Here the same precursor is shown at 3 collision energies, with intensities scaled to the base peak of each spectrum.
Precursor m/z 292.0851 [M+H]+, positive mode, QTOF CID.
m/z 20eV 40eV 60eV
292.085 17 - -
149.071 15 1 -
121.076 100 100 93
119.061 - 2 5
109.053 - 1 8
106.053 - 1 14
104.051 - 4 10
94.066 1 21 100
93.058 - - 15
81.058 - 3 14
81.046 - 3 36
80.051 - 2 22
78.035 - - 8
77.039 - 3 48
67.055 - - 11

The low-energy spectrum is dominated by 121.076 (C7H9N2+), the high-energy spectrum by 94.066 (C6H8N+).
1. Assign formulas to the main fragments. 149.071 C8H9N2O+; 121.076 C7H9N2+; 106.053 C6H6N2+; 104.051 C7H6N+; 94.066 C6H8N+; 93.058 C6H7N+; 81.058 C5H7N+; 81.046 C4H5N2+
2. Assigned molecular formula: C14H14ClN3O2
3. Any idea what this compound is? N-(3-chloro-4-hydroxyphenyl)-4,5,6,7-tetrahydro-1H-indazole-6-carboxamide
4. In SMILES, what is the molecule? O=C(Nc1ccc(O)c(Cl)c1)C1CCc2cn[nH]c2C1
